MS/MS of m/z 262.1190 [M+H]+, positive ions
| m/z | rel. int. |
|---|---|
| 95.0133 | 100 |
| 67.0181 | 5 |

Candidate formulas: C13H15N3O3 (+1.5 ppm), C10H16FN3O4 (-2.9 ppm), C7H17F2N3O5 (-7.3 ppm), C11H12FN7 (-8.0 ppm); 15 CHNOPSFCl formulas within 10 ppm. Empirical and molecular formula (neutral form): C13H15N3O3. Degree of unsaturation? 8. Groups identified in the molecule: amide; piperidine; furan. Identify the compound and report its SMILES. Cc1noc(C2CCN(C(=O)c3ccoc3)CC2)n1. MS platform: Bruker timsTOF Pro 2. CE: 60 eV. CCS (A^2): 159.7.
